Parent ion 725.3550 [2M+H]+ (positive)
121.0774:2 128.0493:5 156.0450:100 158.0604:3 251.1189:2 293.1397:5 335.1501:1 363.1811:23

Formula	C21H22N4O2
Fragments	363.1811 C21H23N4O2+, 293.1397 C17H17N4O+, 156.0450 C10H6NO+, 128.0493 C9H6N+
Smiles	CC(C)c1nnc(C23CCC2CCN3C(=O)c2cncc3ccccc23)o1
Instrument	Bruker timsTOF Pro 2
Collision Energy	60 eV
Ccs	266.4
